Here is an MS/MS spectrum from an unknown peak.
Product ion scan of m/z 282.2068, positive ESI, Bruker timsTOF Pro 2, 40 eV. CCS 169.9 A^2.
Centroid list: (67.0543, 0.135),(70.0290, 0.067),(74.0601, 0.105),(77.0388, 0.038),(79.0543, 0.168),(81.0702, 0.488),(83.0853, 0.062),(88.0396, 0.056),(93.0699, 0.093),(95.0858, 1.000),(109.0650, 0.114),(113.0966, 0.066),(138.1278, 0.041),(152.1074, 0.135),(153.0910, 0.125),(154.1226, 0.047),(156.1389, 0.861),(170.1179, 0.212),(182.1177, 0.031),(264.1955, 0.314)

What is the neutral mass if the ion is [M+H]+? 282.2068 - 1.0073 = 281.1995 Da.
Note: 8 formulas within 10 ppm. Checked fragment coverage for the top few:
C9H27N7OS -0.9 ppm, 43%
C16H27NO3 +1.5 ppm, 100%
C14H24FN5 -7.3 ppm, 50%
Peak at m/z 264.1955: consistent with C16H26NO2+ from C16H27NO3, impossible for C14H24FN5.
Most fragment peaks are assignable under C16H27NO3, so it is kept (+1.5 ppm, RDBE 4).
Main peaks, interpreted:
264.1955 C16H26NO2+, loss of water (H2O)
170.1179 C9H16NO2+, loss of C7H12O
156.1389 C9H18NO+, loss of C7H10O2
153.0910 C9H13O2+, loss of C7H15NO
152.1074 C9H14NO+, loss of C7H14O2
95.0858 C7H11+, loss of C9H17NO3
81.0702 C6H9+, loss of C10H19NO3
79.0543 C6H7+, loss of C10H21NO3
67.0543 C5H7+, loss of C11H21NO3
Fragmentation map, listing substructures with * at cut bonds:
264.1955 *C1(CCC(=O)N2CCOC3(CCCCC3)C2)CCC1
156.1389 *N1CCOC2(CCCCC2)C1
152.1074 *N1CCOC2(CCCCC2)C1
95.0858 *CC1(*)CCCCC1
Annotated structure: 3-(1-hydroxycyclobutyl)-1-{1-oxa-4-azaspiro[5.5]undecan-4-yl}propan-1-one (C16H27NO3), C(CC(=O)N1CCOC2(CCCCC2)C1)C1(O)CCC1
